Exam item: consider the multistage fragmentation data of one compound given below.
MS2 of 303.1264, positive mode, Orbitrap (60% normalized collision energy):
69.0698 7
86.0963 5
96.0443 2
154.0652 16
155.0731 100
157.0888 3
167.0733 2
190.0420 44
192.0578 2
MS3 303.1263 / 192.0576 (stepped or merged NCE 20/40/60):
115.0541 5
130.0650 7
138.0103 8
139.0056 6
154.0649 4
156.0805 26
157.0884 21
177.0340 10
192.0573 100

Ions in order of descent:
C17H20ClN2O+, minus C6H9NO gives C11H11ClN+
Q: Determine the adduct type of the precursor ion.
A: [M+H]+
Q: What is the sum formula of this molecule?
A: C17H19ClN2O
Q: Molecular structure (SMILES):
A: O=C(Cc1cccn1-c1ccc(Cl)cc1)NC1CCCC1
